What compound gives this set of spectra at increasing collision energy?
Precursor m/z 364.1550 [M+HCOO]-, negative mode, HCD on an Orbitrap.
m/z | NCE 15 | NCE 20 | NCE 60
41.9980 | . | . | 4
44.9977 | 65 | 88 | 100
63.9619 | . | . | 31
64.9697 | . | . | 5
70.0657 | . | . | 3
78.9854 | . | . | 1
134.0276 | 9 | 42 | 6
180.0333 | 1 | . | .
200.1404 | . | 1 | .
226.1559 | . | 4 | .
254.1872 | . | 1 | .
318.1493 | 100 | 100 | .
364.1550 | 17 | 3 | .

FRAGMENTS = 318.1493 C13H24N3O4S-, 134.0276 C4H8NO2S-, 63.9619 O2S-
FORMULA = C13H25N3O4S
SMILES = CC1(C)COCCN1CCNC(=O)N1CCS(=O)(=O)CC1
